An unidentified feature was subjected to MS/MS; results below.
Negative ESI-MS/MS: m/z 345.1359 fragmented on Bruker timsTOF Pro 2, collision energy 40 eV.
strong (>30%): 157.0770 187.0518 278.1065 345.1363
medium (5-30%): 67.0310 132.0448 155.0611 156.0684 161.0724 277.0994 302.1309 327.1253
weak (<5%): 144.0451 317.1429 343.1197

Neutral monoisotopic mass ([M-H]-): 345.1359 + 1.0073 = 346.1432 Da
Accurate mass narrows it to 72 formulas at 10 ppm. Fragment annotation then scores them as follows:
C20H18N4O2 +0.6 ppm, 100%
C10H16F2N10O2 +1.7 ppm, 100%
C17H19FN4O3 -2.7 ppm, 100%
Tie-break: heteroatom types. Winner C20H18N4O2 (+0.6 ppm, RDBE 14); runner-up C10H16F2N10O2 needs more element kinds.
Major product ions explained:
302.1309 C19H16N3O-, loss of isocyanic acid (CHNO)
278.1065 C17H14N2O2-, loss of C3H3N2
277.0994 C17H13N2O2-, loss of C3H4N2
187.0518 C10H7N2O2-, loss of C10H10N2
161.0724 C9H9N2O-, loss of C11H8N2O
157.0770 C10H9N2-, loss of C10H8N2O2
156.0684 C10H8N2-, loss of C10H9N2O2
132.0448 C8H6NO-, loss of C12H11N3O
67.0310 C3H3N2-, loss of C17H14N2O2
Bond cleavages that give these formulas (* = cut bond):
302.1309 *CCc1ccc(NC(=O)c2ccc(Cn3ccnc3)cc2)cc1*
278.1065 *Cc1ccc(C(=O)Nc2ccc3c(c2)C(=O)NCC3)cc1
277.0994 *Cc1ccc(C(=O)Nc2ccc3c(c2)C(=O)NCC3)cc1
187.0518 *C(=O)Nc1ccc2c(c1)C(=O)NCC2
Record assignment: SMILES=O=C(Nc1ccc2c(c1)C(=O)NCC2)c1ccc(Cn2ccnc2)cc1; formula=C20H18N4O2
